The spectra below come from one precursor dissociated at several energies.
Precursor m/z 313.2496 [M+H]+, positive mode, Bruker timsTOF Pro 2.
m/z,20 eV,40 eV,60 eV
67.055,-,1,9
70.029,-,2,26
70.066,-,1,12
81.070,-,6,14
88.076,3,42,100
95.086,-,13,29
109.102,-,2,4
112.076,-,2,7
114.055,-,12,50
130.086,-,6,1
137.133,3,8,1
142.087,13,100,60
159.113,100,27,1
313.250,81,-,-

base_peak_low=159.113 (C7H15N2O2+); base_peak_high=88.076 (C4H10NO+)
Question: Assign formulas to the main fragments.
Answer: 159.113 C7H15N2O2+; 142.087 C7H12NO2+; 114.055 C5H8NO2+; 95.086 C7H11+; 88.076 C4H10NO+; 81.070 C6H9+; 70.066 C4H8N+; 70.029 C3H4NO+
Question: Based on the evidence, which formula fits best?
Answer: C17H32N2O3
Question: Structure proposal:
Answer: CC1CC(C)(C)CC(CO)(NCCC(=O)N2CCOCC2)C1
